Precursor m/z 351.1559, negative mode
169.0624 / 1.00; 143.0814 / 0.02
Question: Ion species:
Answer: [M+HCOO]-
Question: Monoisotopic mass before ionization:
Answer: 306.1580
Question: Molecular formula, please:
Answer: C16H22N2O4
Question: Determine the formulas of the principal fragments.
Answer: 169.0624 C7H9N2O3-
Question: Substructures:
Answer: amide; methoxy; benzene ring; morpholine
Question: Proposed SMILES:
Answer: COc1cccc(C(C)C(=O)N2CCOC(C)C2C(N)=O)c1
Question: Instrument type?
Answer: Bruker timsTOF Pro 2
Question: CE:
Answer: 40 eV
Question: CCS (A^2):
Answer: 177.3
